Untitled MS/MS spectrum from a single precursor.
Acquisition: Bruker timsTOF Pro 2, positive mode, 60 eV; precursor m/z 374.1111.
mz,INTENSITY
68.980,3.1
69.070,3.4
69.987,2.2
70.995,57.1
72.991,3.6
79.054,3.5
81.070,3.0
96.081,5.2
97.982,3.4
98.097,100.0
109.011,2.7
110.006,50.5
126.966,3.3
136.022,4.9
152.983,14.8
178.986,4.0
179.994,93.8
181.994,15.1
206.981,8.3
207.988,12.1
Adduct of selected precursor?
[M+H]+
Based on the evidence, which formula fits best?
C17H19N5OS2
Compound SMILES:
O=C(Cc1csc(-c2cccs2)n1)N1CCC(Cn2ccnn2)CC1
